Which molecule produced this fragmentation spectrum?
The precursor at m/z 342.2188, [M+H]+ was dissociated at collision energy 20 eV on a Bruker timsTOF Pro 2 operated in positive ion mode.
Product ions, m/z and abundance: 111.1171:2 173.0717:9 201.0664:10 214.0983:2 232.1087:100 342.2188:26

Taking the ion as [M+H]+, the neutral mass is 342.2188 - 1.0073 = 341.2115 Da.
Elemental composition C20H27N3O2 (+3.5 ppm, RDBE 9), picked from 28 formulas within 10 ppm.
My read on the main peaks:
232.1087 C12H14N3O2+, loss of C8H14
201.0664 C11H9N2O2+, loss of C9H19N
173.0717 C10H9N2O+, loss of C10H19NO
Verdict: CN(C(=O)Cc1nn(C)c(=O)c2ccccc12)C1CCCCCCC1 (formula C20H27N3O2).
